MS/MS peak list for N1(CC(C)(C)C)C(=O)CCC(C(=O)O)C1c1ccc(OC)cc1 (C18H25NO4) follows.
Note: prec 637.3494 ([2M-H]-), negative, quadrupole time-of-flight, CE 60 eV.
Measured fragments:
intense, >30%: [146.074,274.182,318.172]
moderate, 5-30%: [145.065,161.097]
